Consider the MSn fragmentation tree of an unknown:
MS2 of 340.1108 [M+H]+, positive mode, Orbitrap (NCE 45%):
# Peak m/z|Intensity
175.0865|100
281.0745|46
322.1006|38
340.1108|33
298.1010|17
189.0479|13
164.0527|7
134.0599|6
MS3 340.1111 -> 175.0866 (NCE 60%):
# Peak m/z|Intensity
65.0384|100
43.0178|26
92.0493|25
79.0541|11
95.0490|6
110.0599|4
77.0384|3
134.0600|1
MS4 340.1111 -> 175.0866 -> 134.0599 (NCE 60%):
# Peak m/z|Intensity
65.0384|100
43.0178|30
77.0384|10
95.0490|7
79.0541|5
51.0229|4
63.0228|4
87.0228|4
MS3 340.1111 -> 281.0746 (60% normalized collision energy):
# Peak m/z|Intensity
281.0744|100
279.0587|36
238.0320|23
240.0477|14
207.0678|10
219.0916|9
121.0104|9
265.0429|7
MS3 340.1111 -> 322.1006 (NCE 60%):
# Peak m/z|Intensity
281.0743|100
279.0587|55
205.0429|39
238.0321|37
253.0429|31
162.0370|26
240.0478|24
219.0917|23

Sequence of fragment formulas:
C18H18N3O2S+ -(C2H5NO)-> C16H13N2OS+
C18H18N3O2S+ -(H2O)-> C18H16N3OS+
FORMULA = C18H17N3O2S
SMILES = CC(=O)Nc1cccc(Oc2nc(C)nc3sc4c(c23)CCC4)c1
